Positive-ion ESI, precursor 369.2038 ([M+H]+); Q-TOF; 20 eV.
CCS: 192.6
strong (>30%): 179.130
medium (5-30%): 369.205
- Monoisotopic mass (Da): 368.1961
- Candidate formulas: C19H24N6O2 (+1.2 ppm), C18H29ClN4O2 (-3.7 ppm), C19H29FN2O2S (+8.5 ppm); 54 CHNOPSFCl formulas within 10 ppm
- Deduce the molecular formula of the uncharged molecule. C19H24N6O2
- Product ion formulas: 179.130 C9H15N4+
- Top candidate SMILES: C1CCN(Cc2nc(-c3ccc(C)c(OC)c3)no2)CC1Cn1cncn1
- Compound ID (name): 1-{[3-(3-methoxy-4-methylphenyl)-1,2,4-oxadiazol-5-yl]methyl}-3-[(1H-1,2,4-triazol-1-yl)methyl]piperidine
